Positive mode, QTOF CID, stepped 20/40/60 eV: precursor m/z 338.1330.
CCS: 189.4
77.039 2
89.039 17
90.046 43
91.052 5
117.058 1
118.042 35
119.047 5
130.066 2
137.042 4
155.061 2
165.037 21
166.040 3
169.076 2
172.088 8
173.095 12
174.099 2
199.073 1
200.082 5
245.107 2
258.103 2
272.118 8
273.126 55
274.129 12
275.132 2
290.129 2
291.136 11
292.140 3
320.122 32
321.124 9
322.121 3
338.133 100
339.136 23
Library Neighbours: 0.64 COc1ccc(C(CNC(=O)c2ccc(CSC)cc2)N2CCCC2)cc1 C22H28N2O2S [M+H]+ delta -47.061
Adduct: [M+H]+
Candidate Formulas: C19H19N3OS (+2.5 ppm), C10H23Cl2F2N5O (+2.8 ppm), C14H19F4N3S (+6.4 ppm), C8H21F2N5O5S (+7.6 ppm), C9H20F4N5O2P (-9.9 ppm); 59 CHNOPSFCl formulas within 10 ppm
Formula: C19H19N3OS
Neutral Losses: H2O (water) to 320.122
Groups: amide; thioether; benzene ring; pyrazole
Smiles: CSCc1ccc(C(=O)Nc2nn(-c3ccccc3)cc2C)cc1
Name: N-(4-methyl-1-phenyl-1H-pyrazol-3-yl)-4-[(methylsulfanyl)methyl]benzamide
